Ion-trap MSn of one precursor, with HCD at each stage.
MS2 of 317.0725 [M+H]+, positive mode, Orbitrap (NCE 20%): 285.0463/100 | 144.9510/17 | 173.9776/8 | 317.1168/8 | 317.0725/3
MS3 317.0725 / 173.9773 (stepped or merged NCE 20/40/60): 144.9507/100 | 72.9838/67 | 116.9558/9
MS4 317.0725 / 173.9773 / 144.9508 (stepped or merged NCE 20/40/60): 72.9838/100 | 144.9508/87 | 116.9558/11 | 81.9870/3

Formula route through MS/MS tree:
C13H18ClN2O3S+, minus C7H13NO2 gives C6H5ClNOS+, minus CH3N gives C5H2ClOS+
1. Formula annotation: C13H17ClN2O3S
2. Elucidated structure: COC(=O)N1CCC(CNC(=O)c2ccc(Cl)s2)CC1
